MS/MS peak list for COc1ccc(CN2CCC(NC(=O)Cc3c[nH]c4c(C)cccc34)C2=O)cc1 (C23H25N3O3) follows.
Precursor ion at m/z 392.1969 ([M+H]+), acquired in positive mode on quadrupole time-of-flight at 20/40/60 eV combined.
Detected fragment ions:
S, > 30 %: 121.065 [C8H9O+] 144.081 [C10H10N+]
M, 5–30 %: 221.129 [C12H17N2O2+] 392.197 [C23H26N3O3+] 264.139 172.076 [C11H10NO+]
W, ≤ 5 %: 256.145 [C15H18N3O+] 284.140 [C16H18N3O2+]
CCS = 199.4
